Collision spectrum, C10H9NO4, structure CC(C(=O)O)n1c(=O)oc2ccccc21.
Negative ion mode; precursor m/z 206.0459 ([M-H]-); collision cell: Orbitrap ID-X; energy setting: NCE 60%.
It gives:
strong (>30%): 118.0295 [C7H4NO-] 134.0244 [C7H4NO2-] 134.0606 [C8H8NO-]
medium (5-30%): 41.9981 [CNO-] 93.0342 107.0373 [C6H5NO-] 108.0451 [C6H6NO-] 132.0451 [C8H6NO-]
weak (<5%): 90.0345 [C6H4N-]
